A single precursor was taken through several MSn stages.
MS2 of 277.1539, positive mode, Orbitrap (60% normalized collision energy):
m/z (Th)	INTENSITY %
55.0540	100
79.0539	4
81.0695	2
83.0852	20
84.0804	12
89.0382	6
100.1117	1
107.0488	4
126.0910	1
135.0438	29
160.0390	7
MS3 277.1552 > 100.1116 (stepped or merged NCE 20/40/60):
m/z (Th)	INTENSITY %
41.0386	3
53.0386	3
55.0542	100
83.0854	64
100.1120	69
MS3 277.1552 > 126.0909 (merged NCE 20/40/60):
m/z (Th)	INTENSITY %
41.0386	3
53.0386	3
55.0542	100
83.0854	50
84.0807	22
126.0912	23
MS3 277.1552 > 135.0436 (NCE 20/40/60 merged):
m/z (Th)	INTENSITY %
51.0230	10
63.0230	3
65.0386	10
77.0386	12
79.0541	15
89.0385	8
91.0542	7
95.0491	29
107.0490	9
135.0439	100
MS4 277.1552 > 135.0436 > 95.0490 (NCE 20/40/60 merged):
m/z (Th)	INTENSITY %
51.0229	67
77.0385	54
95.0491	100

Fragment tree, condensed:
C15H21N2O3+ -(C9H7NO3)-> C6H14N+
C15H21N2O3+ -(C8H9NO2)-> C7H12NO+
C15H21N2O3+ -(C7H14N2O)-> C8H7O2+ -(C2O)-> C6H7O+
adduct	[M+H]+
formula	C15H20N2O3
smiles	CC1(C)CCCN1C(=O)NCc1cccc(C(=O)O)c1
